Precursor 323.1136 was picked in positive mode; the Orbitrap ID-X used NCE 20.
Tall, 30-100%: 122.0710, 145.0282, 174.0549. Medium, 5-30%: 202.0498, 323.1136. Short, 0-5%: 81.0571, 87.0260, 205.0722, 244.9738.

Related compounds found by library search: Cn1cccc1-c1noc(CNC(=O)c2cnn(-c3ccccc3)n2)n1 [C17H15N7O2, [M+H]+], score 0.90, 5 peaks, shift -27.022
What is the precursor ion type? [M+H]+
Which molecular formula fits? C17H14N4O3
Which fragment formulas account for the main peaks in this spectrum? 174.0549 C10H8NO2+, 145.0282 C9H5O2+, 122.0710 C6H8N3+
Structure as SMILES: Cn1cccc1-c1noc(CNC(=O)c2cc3ccccc3o2)n1
